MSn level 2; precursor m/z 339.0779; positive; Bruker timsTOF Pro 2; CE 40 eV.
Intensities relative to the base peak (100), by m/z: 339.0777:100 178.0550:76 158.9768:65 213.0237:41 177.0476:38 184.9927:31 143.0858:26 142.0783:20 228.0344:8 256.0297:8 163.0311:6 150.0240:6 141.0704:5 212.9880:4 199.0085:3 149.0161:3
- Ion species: [M+H]+
- Theoretical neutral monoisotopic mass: 338.0701
- Seeing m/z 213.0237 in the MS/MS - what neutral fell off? C4H6N4O
- Write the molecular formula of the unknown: C15H16Cl2N4O
- Count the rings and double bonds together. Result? 9
- Structure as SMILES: Cn1nncc1C(=O)N1CCC(c2c(Cl)cccc2Cl)CC1
- Annotated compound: 4-(2,6-dichlorophenyl)-1-(1-methyl-1H-1,2,3-triazole-5-carbonyl)piperidine
